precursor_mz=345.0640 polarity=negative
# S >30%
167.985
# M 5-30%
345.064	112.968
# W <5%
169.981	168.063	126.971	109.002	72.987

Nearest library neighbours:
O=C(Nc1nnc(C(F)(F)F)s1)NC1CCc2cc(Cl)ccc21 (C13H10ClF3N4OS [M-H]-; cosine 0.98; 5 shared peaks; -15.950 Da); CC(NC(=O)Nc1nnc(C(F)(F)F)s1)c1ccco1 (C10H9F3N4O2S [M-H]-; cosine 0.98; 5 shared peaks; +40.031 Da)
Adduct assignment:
[M-H]-
Predicted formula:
C13H13F3N4O2S
Determine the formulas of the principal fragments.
167.985 C3HF3N3S-
Write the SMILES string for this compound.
O=C(Nc1nnc(C(F)(F)F)s1)NC(CO)Cc1ccccc1
Name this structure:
1-[(2S)-1-hydroxy-3-phenylpropan-2-yl]-3-[5-(trifluoromethyl)-1,3,4-thiadiazol-2-yl]urea
Instrument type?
Bruker timsTOF Pro 2
Energy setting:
20/40/60 eV combined
CCS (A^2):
174.9
